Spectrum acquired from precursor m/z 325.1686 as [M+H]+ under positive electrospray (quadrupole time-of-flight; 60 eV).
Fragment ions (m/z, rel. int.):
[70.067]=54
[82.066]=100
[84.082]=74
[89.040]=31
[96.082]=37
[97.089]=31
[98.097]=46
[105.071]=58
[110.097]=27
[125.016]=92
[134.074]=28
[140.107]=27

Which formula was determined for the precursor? C17H26ClN2O2+
Major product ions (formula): 125.016 C7H6Cl+; 84.082 C5H10N+; 82.066 C5H8N+
Assign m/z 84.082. C5H10N+
Do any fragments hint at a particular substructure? 125.016 = chlorobenzyl; 84.082 = tetrahydropyridinium (piperidine type)
Which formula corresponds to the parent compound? C17H25ClN2O2
RDBE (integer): 6
Notes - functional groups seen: amide, secondary amine, benzene ring, piperidine, aryl chloride
Annotated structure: CNCC1CCCN(C(=O)C(C)Oc2cc(C)ccc2Cl)C1
